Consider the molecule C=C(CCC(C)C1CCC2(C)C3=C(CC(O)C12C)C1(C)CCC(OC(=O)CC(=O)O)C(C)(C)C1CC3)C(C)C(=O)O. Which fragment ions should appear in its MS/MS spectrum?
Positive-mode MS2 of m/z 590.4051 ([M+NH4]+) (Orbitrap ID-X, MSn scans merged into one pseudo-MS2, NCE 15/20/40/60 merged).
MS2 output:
81.070 23 C6H9+
93.070 27 C7H9+
95.085 25 C7H11+
105.070 25 C8H9+
107.085 37 C8H11+
109.101 23 C8H13+
115.054 24 C9H7+
119.086 34 C9H11+
121.101 26 C9H13+
241.195 22 C18H25+
451.357 100 C31H47O2+
555.368 22 C34H51O6+
